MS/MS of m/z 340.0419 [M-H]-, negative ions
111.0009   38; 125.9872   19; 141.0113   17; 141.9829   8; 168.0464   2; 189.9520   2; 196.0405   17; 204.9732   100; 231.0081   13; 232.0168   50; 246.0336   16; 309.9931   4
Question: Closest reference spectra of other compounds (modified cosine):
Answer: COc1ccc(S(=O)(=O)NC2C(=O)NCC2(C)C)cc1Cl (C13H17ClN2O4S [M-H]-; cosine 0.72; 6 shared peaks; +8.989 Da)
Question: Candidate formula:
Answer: C15H16ClNO4S
Question: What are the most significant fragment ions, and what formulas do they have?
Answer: 309.9931 C13H9ClNO4S-; 204.9732 C7H6ClO3S-; 141.0113 C7H6ClO-; 111.0009 C6H4Cl-
Question: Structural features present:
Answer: methoxy; aniline nitrogen; sulfonamide; benzene ring; aryl chloride
Question: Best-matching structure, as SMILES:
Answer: CCOc1ccccc1NS(=O)(=O)c1ccc(Cl)c(OC)c1
Question: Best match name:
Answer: 4-chloro-N-(2-ethoxyphenyl)-3-methoxybenzene-1-sulfonamide
Question: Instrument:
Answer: Bruker timsTOF Pro 2
Question: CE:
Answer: 40 eV
Question: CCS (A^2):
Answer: 175.4
